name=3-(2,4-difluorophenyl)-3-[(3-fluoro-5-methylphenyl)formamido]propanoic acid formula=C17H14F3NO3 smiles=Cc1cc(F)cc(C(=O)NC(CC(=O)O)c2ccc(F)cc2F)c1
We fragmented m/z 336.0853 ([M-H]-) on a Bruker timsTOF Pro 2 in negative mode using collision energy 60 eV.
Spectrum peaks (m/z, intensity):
strong (> 30 %): [137.0402]
medium (5–30 %): [89.0386	109.0449	117.0345	135.0259	136.0208]
weak (≤ 5 %): [93.0123	111.0252	113.0202	183.0600]
CCS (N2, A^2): 189.5
